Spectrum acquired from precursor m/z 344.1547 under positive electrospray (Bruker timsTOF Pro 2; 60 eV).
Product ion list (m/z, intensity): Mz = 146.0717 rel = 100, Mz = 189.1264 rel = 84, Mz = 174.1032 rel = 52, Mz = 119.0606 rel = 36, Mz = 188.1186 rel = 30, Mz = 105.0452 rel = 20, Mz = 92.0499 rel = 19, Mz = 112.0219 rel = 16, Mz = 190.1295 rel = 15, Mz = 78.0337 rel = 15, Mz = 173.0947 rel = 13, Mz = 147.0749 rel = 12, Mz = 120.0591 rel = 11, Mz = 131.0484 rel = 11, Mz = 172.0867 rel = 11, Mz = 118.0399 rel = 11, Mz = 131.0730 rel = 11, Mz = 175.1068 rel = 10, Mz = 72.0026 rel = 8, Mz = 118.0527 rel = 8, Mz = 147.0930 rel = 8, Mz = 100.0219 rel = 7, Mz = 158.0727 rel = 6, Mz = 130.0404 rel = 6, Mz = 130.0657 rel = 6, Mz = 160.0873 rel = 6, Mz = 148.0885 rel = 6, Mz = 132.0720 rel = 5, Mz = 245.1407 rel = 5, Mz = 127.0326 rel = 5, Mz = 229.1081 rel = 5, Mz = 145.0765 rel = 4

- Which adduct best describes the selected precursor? [M+H]+
- From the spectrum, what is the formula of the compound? C17H21N5OS
- Give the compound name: 1,3-dimethyl-N-[(4-methyl-1,3-thiazol-2-yl)methyl]-6-(propan-2-yl)-1H-pyrazolo[3,4-b]pyridine-4-carboxamide
- Deduced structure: c1c(C(C)C)nc2c(c1C(=O)NCc1nc(C)cs1)c(C)nn2C
